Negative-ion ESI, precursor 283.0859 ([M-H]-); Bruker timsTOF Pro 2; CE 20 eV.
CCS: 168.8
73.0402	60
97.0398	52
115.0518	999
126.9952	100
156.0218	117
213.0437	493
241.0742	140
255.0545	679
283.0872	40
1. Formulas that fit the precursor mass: C13H17ClN2O3 (+1.4 ppm), C12H17N2O4P (+2.1 ppm), C9H18F2N4S2 (-3.2 ppm), C11H21FO3S2 (+5.5 ppm); 30 CHNOPSFCl formulas within 10 ppm
2. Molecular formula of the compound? C13H17ClN2O3
3. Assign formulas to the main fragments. 255.0545 C11H12ClN2O3-; 241.0742 C11H14ClN2O2-; 213.0437 C9H10ClN2O2-; 156.0218 C7H7ClNO-; 115.0518 C4H7N2O2-
4. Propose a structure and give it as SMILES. CCOc1cc(Cl)ccc1CNC(=O)CNC(C)=O
5. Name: N-[(4-chloro-2-ethoxyphenyl)methyl]-2-acetamidoacetamide
